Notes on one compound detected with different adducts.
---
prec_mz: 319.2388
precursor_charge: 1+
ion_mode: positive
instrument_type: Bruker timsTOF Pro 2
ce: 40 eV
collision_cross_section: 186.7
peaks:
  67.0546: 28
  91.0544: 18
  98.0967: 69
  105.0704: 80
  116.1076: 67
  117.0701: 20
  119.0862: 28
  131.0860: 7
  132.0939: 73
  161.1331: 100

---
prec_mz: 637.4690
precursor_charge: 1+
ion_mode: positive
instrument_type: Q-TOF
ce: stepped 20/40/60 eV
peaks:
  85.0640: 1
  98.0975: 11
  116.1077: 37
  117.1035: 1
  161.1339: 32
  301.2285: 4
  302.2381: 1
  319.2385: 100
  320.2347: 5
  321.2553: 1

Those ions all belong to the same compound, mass 318.2315 from 319.2388 as [M+H]+; 318.2309 from 637.4690 as [2M+H]+.
{"formula": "C19H30N2O2", "fragments": "from the [2M+H]+ precursor, 319.2385 C19H31N2O2+; 301.2285 C19H29N2O+; 161.1339 C12H17+; 116.1077 C6H14NO+; 98.0975 C6H12N+", "smiles": "CCC(C)(C)c1ccc(CNC(=O)N(C)CC2CC(O)C2)cc1"}
